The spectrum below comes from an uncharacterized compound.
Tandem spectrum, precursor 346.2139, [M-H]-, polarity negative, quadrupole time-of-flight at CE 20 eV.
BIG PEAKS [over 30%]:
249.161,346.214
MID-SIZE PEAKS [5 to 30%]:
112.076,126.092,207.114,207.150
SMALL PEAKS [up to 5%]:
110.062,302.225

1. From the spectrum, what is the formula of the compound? C19H29N3O3
2. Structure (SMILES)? O=C(N1CC2C(C1)C2NC(=O)CC(=O)NCC1CC1)C(C)(C)C(=C)C
